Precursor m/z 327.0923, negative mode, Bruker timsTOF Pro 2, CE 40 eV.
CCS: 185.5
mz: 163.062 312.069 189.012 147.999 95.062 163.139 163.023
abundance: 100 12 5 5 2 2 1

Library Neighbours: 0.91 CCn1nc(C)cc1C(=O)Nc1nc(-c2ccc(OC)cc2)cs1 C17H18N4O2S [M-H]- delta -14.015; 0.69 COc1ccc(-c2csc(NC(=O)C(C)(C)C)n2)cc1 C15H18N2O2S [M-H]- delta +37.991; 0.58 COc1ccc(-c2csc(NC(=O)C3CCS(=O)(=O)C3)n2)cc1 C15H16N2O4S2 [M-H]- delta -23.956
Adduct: [M-H]-
Formula: C16H16N4O2S
Fragments: 312.069 C15H12N4O2S-; 189.012 C9H5N2OS-
Smiles: c1cc(-c2csc(NC(=O)c3cc(C)nn3C)n2)ccc1OC
